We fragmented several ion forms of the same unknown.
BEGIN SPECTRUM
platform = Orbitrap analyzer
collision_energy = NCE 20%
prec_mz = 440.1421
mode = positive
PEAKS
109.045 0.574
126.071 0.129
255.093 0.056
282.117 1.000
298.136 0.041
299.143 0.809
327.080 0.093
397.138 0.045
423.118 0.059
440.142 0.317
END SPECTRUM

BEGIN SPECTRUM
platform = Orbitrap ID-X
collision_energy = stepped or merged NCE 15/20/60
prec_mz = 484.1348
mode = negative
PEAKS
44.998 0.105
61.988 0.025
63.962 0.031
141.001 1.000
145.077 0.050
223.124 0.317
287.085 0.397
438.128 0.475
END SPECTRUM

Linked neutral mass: 439.1348 from 440.1421 as [M+H]+, 439.1366 from 484.1348 as [M+HCOO]-
- what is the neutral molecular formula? C23H22FN3O3S
- Interpreted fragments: from the [M+H]+ precursor, 423.118 C23H20FN2O3S+, 327.080 C17H15N2O3S+, 255.093 C15H12FN2O+, 126.071 C7H9FN+, 109.045 C7H6F+
- Inferred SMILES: O=C(NCc1ccc(F)cc1)Nc1ccc2c(c1)N(S(=O)(=O)c1ccccc1)CCC2
